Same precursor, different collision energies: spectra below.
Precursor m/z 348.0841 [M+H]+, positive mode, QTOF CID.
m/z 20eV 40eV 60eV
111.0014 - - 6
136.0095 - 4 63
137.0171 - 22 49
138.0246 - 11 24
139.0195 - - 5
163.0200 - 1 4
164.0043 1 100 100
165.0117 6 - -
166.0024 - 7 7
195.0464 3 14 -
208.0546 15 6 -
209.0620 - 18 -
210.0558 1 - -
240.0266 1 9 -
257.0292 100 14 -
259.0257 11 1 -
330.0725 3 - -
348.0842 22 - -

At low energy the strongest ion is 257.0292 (C9H11N3O2S2+), but at high energy 164.0043 (C7H4N2OS+) outgrows it.
{"fragments": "257.0292 C9H11N3O2S2+, 209.0620 C11H13O2S+, 208.0546 C9H10N3OS+, 195.0464 C10H11O2S+, 164.0043 C7H4N2OS+, 138.0246 C6H6N2S+, 137.0171 C6H5N2S+, 136.0095 C6H4N2S+", "formula": "C16H17N3O2S2", "smiles": "c1cccc(CS(=O)CCNC(=O)Cc2cn3ccsc3n2)c1"}
